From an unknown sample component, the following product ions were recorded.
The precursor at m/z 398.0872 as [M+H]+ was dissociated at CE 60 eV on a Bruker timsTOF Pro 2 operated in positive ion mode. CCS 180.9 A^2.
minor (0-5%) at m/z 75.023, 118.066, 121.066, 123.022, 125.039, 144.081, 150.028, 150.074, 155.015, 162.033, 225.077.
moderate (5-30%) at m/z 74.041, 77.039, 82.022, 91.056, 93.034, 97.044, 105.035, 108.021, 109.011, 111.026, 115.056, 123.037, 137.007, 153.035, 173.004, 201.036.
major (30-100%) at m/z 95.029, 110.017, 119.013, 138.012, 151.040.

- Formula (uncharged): C18H17F2NO5S
- Compound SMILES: COc1cccc(C(=O)N2CCS(=O)(=O)c3ccccc3C2)c1OC(F)F
